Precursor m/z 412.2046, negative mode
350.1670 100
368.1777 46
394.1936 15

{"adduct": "[M-H]-", "neutral_mass": "413.2122", "formula": "C21H28BN3O5", "precursor_ion": "C21H27BN3O5-", "fragments": "394.1936 C21H25BN3O4-, 368.1777 C19H23BN3O4-, 350.1670 C19H21BN3O3-", "smiles": "c1ccc(C(=O)NC(C(=O)NC(CC(C)C)B(O)O)C(C)O)nc1-c1ccccc1", "name": "Delanzomib", "instrument": "Orbitrap ID-X", "collision_energy": "NCE 20"}
